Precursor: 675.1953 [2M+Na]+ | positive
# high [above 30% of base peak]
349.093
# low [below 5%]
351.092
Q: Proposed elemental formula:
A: C15H19ClN2O4
Q: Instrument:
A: Bruker timsTOF Pro 2
Q: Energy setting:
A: 20 eV
Q: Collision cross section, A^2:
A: 242.3
